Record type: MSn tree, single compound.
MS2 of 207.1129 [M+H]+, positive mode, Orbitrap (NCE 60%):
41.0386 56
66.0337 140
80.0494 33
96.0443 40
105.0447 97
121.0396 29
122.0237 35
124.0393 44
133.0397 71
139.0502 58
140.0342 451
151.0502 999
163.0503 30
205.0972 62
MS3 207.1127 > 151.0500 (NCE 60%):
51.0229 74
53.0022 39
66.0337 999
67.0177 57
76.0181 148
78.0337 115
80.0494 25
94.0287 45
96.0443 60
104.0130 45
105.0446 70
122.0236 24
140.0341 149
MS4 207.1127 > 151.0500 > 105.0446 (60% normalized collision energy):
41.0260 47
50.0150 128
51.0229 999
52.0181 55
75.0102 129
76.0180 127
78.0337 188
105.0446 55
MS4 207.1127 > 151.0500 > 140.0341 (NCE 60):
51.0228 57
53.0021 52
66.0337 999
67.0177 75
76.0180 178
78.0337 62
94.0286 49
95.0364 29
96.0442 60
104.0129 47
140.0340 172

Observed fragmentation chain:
C11H15N2O2+ -(C4H8)-> C7H7N2O2+ -(CH2O2)-> C6H5N2+
Molecular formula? C11H14N2O2. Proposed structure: CC1CCN(c2cc(C(=O)O)ccn2)C1.
